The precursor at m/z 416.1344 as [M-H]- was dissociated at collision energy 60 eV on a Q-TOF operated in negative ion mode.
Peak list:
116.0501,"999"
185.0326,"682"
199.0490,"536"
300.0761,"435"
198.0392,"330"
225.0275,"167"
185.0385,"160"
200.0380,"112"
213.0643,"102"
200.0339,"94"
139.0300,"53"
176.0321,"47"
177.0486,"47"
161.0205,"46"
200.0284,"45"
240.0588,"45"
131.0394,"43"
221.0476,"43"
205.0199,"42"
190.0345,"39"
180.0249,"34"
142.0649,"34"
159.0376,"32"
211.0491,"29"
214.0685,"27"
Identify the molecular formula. C20H18F3N5O2. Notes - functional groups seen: amide, aniline nitrogen, benzene ring, morpholine, trifluoromethyl. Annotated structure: O=C(Nc1cc(C(F)(F)F)ccc1N1CCOCC1)c1cn(-c2ccccc2)nn1.
